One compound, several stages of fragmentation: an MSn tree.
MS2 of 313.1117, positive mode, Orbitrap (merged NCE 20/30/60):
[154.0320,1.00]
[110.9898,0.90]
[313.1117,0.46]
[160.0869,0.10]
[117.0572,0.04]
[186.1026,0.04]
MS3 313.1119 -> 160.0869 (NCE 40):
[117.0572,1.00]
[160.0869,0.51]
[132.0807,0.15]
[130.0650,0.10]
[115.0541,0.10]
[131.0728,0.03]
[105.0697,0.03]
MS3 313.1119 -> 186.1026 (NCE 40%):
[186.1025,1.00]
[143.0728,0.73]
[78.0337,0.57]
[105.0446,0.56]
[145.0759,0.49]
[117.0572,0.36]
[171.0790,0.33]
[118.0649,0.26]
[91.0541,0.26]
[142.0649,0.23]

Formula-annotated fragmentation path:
C16H17N4OS+ -(C7H7NOS)-> C9H10N3+
C16H17N4OS+ -(C5H5NOS)-> C11H12N3+
ADDUCT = [M+H]+
FORMULA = C16H16N4OS
SMILES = C(Cn1nc(-c2cccnc2)cc1C)NC(=O)c1ccsc1
